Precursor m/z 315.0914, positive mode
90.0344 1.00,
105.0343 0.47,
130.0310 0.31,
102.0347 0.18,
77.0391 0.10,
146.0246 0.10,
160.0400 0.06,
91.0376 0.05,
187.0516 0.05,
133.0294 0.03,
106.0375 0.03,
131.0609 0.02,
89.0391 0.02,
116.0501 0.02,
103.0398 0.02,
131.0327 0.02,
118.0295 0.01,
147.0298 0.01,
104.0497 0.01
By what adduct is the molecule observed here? [M+H]+. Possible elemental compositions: C15H14N4O2S (+1.2 ppm), C12H20F2O3S2 (+6.1 ppm), C10H17F6O2P (-9.3 ppm); 65 CHNOPSFCl formulas within 10 ppm. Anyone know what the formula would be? C15H14N4O2S. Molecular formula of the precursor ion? C15H15N4O2S+. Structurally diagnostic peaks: 105.0343 = benzoyl; 77.0391 = phenyl. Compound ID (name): N-(4,5-dimethyl-1,3-thiazol-2-yl)-2-(5-methyl-1,3,4-oxadiazol-2-yl)benzamide. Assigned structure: Cc1nnc(-c2ccccc2C(=O)Nc2nc(C)c(C)s2)o1. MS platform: Bruker timsTOF Pro 2. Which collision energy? 60 eV. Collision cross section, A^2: 169.5.
